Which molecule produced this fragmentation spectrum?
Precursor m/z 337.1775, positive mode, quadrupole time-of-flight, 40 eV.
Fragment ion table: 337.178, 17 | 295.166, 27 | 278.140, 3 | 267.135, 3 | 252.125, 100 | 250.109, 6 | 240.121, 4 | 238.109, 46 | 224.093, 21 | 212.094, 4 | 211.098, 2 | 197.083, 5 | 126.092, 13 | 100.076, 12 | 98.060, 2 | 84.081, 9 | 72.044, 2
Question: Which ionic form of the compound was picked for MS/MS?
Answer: [M+H]+
Question: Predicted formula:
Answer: C18H20N6O
Question: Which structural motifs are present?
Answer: amide; benzene ring; pyrazole; pyrimidine
Question: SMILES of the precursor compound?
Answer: CC(=O)N1CCCN(c2ncnc3c2cnn3-c2ccccc2)CC1
